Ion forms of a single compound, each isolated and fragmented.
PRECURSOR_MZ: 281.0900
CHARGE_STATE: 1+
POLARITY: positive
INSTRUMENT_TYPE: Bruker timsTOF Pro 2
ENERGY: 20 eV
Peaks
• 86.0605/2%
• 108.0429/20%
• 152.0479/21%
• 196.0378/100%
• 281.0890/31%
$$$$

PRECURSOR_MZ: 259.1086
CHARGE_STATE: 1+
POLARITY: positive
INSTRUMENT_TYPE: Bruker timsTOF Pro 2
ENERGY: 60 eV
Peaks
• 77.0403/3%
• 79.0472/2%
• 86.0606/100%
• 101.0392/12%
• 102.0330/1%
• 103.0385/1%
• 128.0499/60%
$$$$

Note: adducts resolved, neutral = 258.1008 from 281.0900 as [M+Na]+; 258.1013 from 259.1086 as [M+H]+.
Which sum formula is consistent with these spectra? C14H14N2O3. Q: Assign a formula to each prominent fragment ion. from the [M+H]+ precursor, 128.0499 C9H6N+, 86.0606 C4H8NO+. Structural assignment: NC(=O)CCCOC(=O)c1nccc2ccccc12.
